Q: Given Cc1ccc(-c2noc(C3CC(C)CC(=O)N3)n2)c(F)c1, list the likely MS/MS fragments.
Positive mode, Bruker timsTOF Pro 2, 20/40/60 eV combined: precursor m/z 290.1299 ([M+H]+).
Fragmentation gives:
112.076/100 C6H10NO+
69.034/40 C4H5O+
151.067/20 C8H8FN2+
290.130/14 C15H17FN3O2+
179.062/4 C9H8FN2O+
109.045/3 C7H6F+
136.043/3 C7H5FN2+
124.056/3
77.039/2 C6H5+
104.050/2
CCS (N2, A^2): 172.4
